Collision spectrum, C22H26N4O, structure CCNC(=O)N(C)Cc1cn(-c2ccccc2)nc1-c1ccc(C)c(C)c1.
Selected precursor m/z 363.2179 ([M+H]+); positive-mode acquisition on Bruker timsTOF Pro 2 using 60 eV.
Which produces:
Product m/z;height (%);ion
77.039;47;C6H5+
91.055;21;C7H7+
103.055;22;C8H7+
104.051;34;
130.066;65;
131.087;21;
132.082;21;
143.074;53;
144.082;40;
158.097;74;
169.077;19;C11H9N2+
218.097;18;C16H12N+
231.093;40;C16H11N2+
244.111;31;C18H14N+
245.109;100;C17H13N2+
246.115;67;C17H14N2+
249.139;23;C17H17N2+
259.124;18;C18H15N2+
261.140;22;C18H17N2+
CCS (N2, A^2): 198.7
